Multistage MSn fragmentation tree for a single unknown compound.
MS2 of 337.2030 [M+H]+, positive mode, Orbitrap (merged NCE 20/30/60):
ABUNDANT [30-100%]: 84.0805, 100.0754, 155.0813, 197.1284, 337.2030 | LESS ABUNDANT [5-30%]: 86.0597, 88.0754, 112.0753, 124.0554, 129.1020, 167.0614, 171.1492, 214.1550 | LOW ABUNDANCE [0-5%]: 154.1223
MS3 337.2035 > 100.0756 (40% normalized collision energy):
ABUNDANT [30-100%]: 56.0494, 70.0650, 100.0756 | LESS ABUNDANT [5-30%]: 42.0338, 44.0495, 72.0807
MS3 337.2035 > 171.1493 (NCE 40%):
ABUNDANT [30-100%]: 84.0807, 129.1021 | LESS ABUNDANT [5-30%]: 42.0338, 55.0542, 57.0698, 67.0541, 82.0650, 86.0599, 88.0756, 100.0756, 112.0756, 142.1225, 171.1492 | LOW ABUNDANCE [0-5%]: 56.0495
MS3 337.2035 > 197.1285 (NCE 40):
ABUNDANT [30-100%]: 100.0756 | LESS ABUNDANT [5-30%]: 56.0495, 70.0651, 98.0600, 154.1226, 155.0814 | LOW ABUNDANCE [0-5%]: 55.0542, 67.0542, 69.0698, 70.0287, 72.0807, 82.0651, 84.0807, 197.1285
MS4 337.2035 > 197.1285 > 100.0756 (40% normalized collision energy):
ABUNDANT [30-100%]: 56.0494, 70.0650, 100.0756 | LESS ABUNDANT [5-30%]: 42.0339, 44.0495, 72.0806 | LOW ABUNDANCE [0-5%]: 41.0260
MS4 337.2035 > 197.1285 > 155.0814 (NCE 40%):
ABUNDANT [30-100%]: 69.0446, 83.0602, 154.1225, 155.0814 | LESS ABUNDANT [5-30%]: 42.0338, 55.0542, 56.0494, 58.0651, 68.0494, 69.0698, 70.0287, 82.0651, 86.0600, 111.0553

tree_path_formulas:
C17H26FN4O2+ -(C12H16FN3O)-> C5H10NO+
C17H26FN4O2+ -(C8H7FN2O)-> C9H19N2O+
C17H26FN4O2+ -(C7H9FN2)-> C10H17N2O2+ -(C5H7NO)-> C5H10NO+
C17H26FN4O2+ -(C7H9FN2)-> C10H17N2O2+ -(C3H6)-> C7H11N2O2+
Q: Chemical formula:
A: C17H25FN4O2
Q: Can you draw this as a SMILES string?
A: CC(NC(=O)N1CC(C)C(N2CCOCC2)C1)c1cncc(F)c1
